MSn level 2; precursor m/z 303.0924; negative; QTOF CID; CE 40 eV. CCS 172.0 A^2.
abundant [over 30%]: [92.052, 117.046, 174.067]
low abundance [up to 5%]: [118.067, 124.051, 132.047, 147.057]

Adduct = [M-H]-
Formula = C14H16N4O2S
Smiles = O=C(C1=NN(c2ccccc2)C(=O)CN1)N1CCSCC1
